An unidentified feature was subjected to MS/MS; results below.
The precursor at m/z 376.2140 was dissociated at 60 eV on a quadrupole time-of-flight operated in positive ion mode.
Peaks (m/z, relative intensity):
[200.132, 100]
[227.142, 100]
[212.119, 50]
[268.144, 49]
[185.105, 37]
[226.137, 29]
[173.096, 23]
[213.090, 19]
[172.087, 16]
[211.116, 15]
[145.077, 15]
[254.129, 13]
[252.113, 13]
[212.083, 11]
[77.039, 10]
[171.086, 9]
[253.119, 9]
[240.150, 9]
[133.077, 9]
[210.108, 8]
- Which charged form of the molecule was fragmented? [M+H]+
- Formula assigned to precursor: C22H26N5O+
- Neutral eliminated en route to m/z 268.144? C6H8N2
- Diagnostic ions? 77.039 = phenyl
- Determine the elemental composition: C22H25N5O
- Hydrogen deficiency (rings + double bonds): 13
- Which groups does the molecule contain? amide, benzene ring, imidazole, alkyne
- What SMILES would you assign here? C#CCCC1(CCC(=O)Nc2cccc(-c3cn4c(n3)C(C)CCC4)c2)N=N1
